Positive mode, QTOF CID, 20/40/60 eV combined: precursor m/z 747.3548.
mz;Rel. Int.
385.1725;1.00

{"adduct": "[2M+Na]+", "neutral_mass": "362.1817", "formula": "C17H25F3N2O3"}
